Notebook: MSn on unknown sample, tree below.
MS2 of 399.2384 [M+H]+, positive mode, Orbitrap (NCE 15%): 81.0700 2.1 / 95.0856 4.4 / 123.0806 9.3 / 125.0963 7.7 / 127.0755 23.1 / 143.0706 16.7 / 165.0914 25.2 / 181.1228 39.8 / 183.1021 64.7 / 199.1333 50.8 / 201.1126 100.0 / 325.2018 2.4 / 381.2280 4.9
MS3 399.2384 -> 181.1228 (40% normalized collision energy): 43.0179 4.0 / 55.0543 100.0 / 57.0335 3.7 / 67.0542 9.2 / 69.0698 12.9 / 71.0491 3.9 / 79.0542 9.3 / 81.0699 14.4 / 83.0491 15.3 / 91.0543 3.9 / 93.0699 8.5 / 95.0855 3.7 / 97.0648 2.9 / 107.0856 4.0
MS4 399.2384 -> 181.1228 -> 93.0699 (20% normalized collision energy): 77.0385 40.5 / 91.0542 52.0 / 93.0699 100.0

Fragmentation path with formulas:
C21H35O7+ -(C10H18O5)-> C11H17O2+ -(C4H8O2)-> C7H9+
Formula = C21H34O7
Smiles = CCC(CC1CCC(C(C)C(=O)O)O1)OC(=O)C(C)C1CCC(CC(C)=O)O1
